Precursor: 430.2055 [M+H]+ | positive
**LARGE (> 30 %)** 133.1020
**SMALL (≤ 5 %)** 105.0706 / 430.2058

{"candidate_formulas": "C17H31N7O2S2 (+0.4 ppm), C11H28ClF4N9O2 (-2.0 ppm), C24H31NO4S (+2.0 ppm), C16H27N7O7 (+2.4 ppm), C19H29ClF5N3 (+2.8 ppm); 108 CHNOPSFCl formulas within 10 ppm", "formula": "C24H31NO4S", "fragments": "133.1020 C10H13+", "rdbe": "10", "groups": "amide; sulfone; benzene ring", "smiles": "Cc1cccc(C)c1OCC(=O)N(Cc1ccc(C(C)C)cc1)C1CCS(=O)(=O)C1", "instrument": "Bruker timsTOF Pro 2", "collision_energy": "20 eV", "ccs": "209.9"}
